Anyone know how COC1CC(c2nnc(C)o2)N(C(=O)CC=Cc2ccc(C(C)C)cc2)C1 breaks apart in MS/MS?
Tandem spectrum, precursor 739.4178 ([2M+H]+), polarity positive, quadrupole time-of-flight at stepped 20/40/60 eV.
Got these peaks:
85.040:0.02 = C3H5N2O+
100.076:0.32 = C5H10NO+
117.070:0.04 = C9H9+
155.014:0.02
184.109:0.08 = C8H14N3O2+
286.179:0.04 = C18H24NO2+
370.214:1.00 = C21H28N3O3+
CCS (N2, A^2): 267.7
